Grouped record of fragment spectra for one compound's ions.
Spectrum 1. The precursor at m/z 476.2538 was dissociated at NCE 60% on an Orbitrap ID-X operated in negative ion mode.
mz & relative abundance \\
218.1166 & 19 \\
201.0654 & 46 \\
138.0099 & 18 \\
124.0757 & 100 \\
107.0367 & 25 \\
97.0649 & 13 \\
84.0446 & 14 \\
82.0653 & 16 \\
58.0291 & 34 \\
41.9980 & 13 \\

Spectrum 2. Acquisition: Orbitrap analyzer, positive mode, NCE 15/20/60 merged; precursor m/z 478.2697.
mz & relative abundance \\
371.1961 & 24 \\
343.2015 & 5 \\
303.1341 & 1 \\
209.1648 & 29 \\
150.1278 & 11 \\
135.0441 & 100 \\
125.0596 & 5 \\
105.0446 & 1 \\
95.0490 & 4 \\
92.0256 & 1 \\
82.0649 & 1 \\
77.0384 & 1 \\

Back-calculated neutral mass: 477.2611 from 476.2538 as [M-H]-, 477.2624 from 478.2697 as [M+H]+.
Q: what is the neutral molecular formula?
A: C28H35N3O4
Q: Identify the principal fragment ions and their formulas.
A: from the [M+H]+ precursor, 371.1961 C21H27N2O4+, 343.2015 C20H27N2O3+, 209.1648 C12H21N2O+, 135.0441 C8H7O2+, 95.0490 C6H7O+
Q: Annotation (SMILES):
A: c1cc(OC)ccc1C(=O)N(C1CCCC1)C1(C(=O)NCc2ccccc2)CCN(C(C)=O)CC1
Q: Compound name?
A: 1-ACETYL-N-BENZYL-4-(N-CYCLOPENTYL4-METHOXYBENZAMIDO)PIPERIDINE-4-CARBOXAMIDE
